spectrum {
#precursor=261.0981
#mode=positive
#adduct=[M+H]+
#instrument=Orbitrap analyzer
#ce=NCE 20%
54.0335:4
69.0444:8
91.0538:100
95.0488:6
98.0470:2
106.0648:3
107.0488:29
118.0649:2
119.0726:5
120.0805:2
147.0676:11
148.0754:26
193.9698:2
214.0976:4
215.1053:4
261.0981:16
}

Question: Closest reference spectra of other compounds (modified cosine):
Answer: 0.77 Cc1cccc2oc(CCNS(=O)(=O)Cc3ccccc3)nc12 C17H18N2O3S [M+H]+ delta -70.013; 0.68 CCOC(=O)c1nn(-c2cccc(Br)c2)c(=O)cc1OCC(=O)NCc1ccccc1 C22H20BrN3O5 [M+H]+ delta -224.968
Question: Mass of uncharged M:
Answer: 260.0909
Question: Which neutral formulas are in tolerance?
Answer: C12H12N4O3 (-0.4 ppm), C7H15F3N4OS (-4.0 ppm), C9H13FN4O4 (-4.8 ppm); 13 CHNOPSFCl formulas within 5 ppm
Question: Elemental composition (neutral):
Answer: C12H12N4O3
Question: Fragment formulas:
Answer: 148.0754 C9H10NO+; 119.0726 C8H9N+; 91.0538 C7H7+; 69.0444 C3H5N2+; 54.0335 C3H4N+
Question: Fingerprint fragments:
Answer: 91.0538 = benzyl/tropylium
Question: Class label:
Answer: Allyl-type 1,3-dipolar organic compounds / Organic nitro compounds
Question: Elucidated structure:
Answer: O=C(Cn1ccnc1[N+](=O)[O-])NCc1ccccc1
Question: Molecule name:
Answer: Benznidazole
